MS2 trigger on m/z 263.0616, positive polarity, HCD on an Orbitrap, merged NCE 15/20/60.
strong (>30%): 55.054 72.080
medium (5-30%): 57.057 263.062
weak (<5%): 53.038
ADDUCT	[M+H]+
NEUTRAL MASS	262.0543
PRECURSOR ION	C10H16ClN2O2S+
FRAGMENTS	72.080 C4H10N+; 57.057 C3H7N+; 55.054 C4H7+
FORMULA	C10H15ClN2O2S
RDBE	4
GROUPS	primary amine, sulfonamide, benzene ring, aryl chloride
SMILES	CC(C)(CN)NS(=O)(=O)c1ccccc1Cl
